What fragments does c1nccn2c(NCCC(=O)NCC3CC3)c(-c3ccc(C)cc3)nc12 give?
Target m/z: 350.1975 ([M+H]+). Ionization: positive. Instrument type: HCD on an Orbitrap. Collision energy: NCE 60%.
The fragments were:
251.093:5, 237.113:100 = C14H13N4+, 236.106:4, 235.098:13 = C14H11N4+, 224.106:10, 222.090:9, 221.082:29 = C13H9N4+, 210.103:5 = C13H12N3+, 209.095:3, 198.102:22, 132.081:3, 124.050:4, 106.040:13, 97.040:12 = C4H5N2O+, 80.037:9 = C4H4N2+, 79.029:3 = C4H3N2+
